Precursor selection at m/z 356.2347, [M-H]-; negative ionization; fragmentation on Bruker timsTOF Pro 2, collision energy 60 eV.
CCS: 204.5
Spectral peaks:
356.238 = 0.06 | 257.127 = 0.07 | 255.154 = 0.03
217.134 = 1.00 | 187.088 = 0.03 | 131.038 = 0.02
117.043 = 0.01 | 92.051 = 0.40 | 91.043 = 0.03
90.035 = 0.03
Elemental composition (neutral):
C21H31N3O2
Note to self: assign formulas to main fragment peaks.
257.127 C15H17N2O2-; 217.134 C13H17N2O-; 92.051 C6H6N-
Top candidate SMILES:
C1CCCN(C(=O)c2ccc(NC(=O)CCC3CCNCC3)cc2)CC1
Known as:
N-[4-(azepane-1-carbonyl)phenyl]-3-(piperidin-4-yl)propanamide
